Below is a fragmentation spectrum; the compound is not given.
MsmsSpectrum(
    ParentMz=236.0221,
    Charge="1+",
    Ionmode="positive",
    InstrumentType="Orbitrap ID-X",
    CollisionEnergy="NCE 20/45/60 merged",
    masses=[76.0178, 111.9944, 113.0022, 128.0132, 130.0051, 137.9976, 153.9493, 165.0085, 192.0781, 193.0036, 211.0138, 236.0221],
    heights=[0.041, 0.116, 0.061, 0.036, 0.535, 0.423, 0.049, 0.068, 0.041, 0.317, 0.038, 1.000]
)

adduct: [M+H-H2O]+
formula: C10H8ClN3O3
name: 1-(3-chloropyridin-2-yl)-3-methoxy-1H-pyrazole-5-carboxylic acid
smiles: COc1cc(C(=O)O)n(-c2ncccc2Cl)n1
